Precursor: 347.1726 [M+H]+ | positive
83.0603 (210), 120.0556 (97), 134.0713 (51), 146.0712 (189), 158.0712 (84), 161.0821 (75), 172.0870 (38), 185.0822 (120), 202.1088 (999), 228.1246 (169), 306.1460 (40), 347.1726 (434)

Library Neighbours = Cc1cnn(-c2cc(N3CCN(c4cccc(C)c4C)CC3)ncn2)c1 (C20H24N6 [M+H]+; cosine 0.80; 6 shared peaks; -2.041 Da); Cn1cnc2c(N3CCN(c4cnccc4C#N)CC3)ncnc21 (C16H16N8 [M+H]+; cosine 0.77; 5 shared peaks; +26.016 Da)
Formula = C18H18N8
Fragments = 228.1246 C12H14N5+; 202.1088 C10H12N5+; 185.0822 C10H9N4+; 161.0821 C8H9N4+; 158.0712 C9H8N3+; 146.0712 C8H8N3+; 120.0556 C6H6N3+; 83.0603 C4H7N2+
Smiles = Cc1ccn(-c2ccc(N3CCN(c4cccnc4C#N)CC3)nn2)n1
Instrument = Orbitrap ID-X
Collision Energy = NCE 45
